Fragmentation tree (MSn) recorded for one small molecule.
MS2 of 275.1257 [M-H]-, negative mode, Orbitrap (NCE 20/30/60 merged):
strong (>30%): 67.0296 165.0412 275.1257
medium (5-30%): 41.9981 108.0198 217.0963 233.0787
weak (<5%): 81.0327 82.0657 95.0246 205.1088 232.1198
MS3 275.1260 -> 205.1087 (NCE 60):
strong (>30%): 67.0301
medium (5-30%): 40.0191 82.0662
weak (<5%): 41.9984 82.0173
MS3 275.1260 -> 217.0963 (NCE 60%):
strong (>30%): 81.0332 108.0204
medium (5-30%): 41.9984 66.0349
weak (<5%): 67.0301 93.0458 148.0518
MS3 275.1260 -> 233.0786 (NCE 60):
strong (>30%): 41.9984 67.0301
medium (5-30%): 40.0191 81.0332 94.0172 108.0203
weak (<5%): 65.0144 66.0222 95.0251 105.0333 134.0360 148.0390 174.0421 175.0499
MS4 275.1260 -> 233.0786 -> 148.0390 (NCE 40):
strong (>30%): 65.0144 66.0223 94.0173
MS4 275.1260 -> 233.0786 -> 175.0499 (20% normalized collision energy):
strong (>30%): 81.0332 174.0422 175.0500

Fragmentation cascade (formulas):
C12H15N6O2- -(C2H4NO)-> C10H11N5O-
C12H15N6O2- -(C3H6)-> C9H9N6O2- -(C3H5N2O)-> C6H4N4O-
C12H15N6O2- -(C3H6)-> C9H9N6O2- -(C2H4NO)-> C7H5N5O-
Question: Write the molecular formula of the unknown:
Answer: C12H16N6O2
Question: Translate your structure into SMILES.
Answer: n1ccc(C(=O)Nc2cnn(CC(N)=O)c2)n1C(C)C
